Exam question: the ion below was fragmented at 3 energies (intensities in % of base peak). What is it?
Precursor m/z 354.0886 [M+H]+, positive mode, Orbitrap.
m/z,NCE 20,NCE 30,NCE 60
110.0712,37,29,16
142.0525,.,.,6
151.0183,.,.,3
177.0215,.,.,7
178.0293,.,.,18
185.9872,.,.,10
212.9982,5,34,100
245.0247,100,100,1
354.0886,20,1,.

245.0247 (C10H11Cl2N2O+) dominates at low energy and 212.9982 (C9H7Cl2N2+) at high energy.
Fragments: 245.0247 C10H11Cl2N2O+; 212.9982 C9H7Cl2N2+; 110.0712 C5H8N3+
Formula: C15H17Cl2N5O
Smiles: COC1CC(c2nnc3n2CCC3)N(c2ncc(Cl)cc2Cl)C1
